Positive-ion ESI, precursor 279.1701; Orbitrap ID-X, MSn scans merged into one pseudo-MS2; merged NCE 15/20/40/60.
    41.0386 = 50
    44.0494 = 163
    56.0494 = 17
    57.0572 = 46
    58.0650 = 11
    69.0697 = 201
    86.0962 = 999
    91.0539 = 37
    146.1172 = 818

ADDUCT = [M+H]+
CANDIDATE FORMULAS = C13H24F2N2S (0.0 ppm), C15H22N2O3 (-0.8 ppm), C10H23ClN6O (+2.3 ppm), C12H23FN2O4 (-4.9 ppm); 7 CHNOPSFCl formulas within 5 ppm
FORMULA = C15H22N2O3
SMILES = CCC(C)C(NC(=O)NCc1ccccc1)C(=O)OC
